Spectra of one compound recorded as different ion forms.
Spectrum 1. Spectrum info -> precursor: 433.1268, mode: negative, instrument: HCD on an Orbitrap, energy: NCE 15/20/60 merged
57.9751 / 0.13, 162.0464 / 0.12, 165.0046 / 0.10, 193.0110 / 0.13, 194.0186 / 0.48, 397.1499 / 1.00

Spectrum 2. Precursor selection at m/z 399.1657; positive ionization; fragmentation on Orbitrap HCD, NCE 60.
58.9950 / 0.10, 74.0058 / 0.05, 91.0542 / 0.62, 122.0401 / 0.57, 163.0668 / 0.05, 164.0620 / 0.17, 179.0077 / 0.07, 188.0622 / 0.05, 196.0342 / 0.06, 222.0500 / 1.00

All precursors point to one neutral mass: 398.1574 from 433.1268 as [M+Cl]-, 398.1584 from 399.1657 as [M+H]+.
1. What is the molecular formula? C21H23FN4OS
2. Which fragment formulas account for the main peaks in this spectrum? from the [M+Cl]- precursor, 397.1499 C21H22FN4OS-; 194.0186 C8H5FN3S-
3. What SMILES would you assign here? CC(CCc1ccccc1)NC(=O)C(C)Sc1n[nH]c(-c2ccccc2F)n1
